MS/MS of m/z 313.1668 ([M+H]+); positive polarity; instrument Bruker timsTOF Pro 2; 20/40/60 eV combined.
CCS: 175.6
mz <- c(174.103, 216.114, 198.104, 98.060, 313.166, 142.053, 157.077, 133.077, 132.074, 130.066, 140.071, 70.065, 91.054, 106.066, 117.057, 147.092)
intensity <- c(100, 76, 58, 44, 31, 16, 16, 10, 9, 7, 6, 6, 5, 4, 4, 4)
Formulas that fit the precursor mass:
C14H21FN4O3 (-0.8 ppm), C17H20N4O2 (+2.9 ppm), C10H17FN10O (+7.8 ppm), C14H30ClO3P (-8.3 ppm), C15H30Cl2O2 (-8.8 ppm); 31 CHNOPSFCl formulas within 10 ppm
Anyone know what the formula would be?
C17H20N4O2
Assigned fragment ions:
216.114 C12H14N3O+, 198.104 C12H12N3+, 174.103 C10H12N3+, 157.077 C10H9N2+, 142.053 C9H6N2+, 140.071 C7H10NO2+, 98.060 C5H8NO+, 70.065 C4H8N+
Which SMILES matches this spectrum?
N(C(=O)CC1CCCC(=O)N1)c1ccn(-c2ccc(C)cc2)n1
